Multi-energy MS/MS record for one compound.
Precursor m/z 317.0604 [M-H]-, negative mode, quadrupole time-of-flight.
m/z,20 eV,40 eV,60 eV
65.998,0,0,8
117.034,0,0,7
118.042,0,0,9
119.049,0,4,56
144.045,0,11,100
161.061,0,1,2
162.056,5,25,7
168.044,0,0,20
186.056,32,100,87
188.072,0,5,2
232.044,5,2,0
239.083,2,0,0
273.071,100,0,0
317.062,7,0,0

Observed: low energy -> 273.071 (C14H13N2O2S-) base peak; high energy -> 144.045 (C9H6NO-) base peak.
Q: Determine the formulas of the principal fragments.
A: 273.071 C14H13N2O2S-; 162.056 C9H8NO2-; 144.045 C9H6NO-; 119.049 C8H7O-
Q: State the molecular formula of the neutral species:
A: C15H14N2O4S
Q: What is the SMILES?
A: O=C(NCCc1nc(C(=O)O)cs1)c1ccc2c(c1)CCO2
